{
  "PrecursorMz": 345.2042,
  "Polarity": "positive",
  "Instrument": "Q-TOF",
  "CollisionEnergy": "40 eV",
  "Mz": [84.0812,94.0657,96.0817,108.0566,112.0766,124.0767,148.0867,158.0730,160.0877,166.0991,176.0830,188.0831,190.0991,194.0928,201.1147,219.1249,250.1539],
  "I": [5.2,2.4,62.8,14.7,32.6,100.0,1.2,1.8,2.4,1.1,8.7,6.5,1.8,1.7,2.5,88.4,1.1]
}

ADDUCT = [M+H]+
FORMULA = C17H24N6O2
SMILES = CC(C)(C)c1noc(CN2CCC(C(=O)Nc3ncccn3)CC2)n1
NAME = 1-[(3-tert-butyl-1,2,4-oxadiazol-5-yl)methyl]-N-(pyrimidin-2-yl)piperidine-4-carboxamide
